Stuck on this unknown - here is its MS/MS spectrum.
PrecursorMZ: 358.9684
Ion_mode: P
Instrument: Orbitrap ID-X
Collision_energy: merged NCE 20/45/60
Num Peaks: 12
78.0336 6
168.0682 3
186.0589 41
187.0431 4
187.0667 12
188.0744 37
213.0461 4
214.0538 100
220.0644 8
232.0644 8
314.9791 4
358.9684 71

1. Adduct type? [M+H]+
2. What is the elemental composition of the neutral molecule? C12H8FIN2O2
3. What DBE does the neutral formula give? 9
4. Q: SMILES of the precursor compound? O=C(O)c1ccncc1Nc1ccc(I)cc1F
